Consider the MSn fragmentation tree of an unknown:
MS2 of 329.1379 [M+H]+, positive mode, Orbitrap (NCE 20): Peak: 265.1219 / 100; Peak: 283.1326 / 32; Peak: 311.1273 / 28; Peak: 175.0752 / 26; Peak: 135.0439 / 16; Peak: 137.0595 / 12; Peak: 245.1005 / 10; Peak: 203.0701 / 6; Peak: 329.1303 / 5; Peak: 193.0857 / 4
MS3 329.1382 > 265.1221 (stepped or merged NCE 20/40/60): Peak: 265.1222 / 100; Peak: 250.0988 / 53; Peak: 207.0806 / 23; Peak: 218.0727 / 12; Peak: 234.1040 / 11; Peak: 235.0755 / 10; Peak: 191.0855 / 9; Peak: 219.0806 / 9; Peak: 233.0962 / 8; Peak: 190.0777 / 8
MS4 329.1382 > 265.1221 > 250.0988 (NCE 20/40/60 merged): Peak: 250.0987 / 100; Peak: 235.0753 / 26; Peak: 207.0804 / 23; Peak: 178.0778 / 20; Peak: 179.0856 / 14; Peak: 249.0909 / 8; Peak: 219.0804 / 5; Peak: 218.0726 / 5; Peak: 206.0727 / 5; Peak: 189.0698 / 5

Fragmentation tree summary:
C19H21O5+ -(CH4O3)-> C18H17O2+ -(CH3)-> C17H14O2+
Q: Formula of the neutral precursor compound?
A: C19H20O5
Q: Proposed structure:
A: COc1ccc(C(=O)C(CCC(=O)O)c2ccc(OC)cc2)cc1
